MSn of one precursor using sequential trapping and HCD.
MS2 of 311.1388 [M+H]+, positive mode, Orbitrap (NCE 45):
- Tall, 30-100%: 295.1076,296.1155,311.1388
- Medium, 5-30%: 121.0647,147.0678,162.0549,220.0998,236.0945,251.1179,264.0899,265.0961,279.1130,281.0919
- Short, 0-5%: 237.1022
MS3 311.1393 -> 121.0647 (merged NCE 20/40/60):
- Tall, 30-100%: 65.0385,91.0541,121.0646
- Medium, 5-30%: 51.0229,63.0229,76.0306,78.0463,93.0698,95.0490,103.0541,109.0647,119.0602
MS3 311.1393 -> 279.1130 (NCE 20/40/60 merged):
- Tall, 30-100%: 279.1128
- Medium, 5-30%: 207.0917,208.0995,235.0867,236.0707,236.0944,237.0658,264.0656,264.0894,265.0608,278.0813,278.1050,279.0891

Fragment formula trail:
C18H19N2O3+ -(CH4O)-> C17H15N2O2+
Which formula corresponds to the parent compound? C18H18N2O3. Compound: 5-methoxy-2-[4-(2-methoxyphenyl)-5-methyl-1H-pyrazol-3-yl]phenol. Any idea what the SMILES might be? COc1ccc(-c2n[nH]c(C)c2-c2ccccc2OC)c(O)c1.
